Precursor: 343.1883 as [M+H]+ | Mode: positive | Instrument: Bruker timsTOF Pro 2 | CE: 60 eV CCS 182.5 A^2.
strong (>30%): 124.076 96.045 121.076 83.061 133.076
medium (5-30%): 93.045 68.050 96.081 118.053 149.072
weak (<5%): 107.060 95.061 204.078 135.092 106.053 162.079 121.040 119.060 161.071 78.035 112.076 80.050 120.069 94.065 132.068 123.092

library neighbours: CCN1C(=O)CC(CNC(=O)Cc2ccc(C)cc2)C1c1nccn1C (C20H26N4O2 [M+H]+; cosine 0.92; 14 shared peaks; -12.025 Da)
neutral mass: 342.1804
formula: C17H22N6O2
rdbe: 10
groups: amide; lactam; imidazole
smiles: CCN1C(=O)CC(CNC(=O)c2cnc(C)cn2)C1c1nccn1C
